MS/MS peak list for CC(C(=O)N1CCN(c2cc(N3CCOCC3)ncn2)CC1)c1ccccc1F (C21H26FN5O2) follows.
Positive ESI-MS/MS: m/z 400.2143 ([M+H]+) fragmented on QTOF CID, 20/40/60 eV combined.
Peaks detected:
103.0555=4 | 123.0614=16 | 136.0809=2
149.0825=3 | 163.0988=4 | 181.1093=2
193.1098=4 | 194.1128=4 | 207.1253=17
220.1151=5 | 248.1521=3 | 250.1672=25
400.2156=100
